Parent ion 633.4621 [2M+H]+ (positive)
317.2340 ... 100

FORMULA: C18H28N4O
INSTRUMENT: Bruker timsTOF Pro 2
COLLISION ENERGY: 20 eV
CCS: 262.6
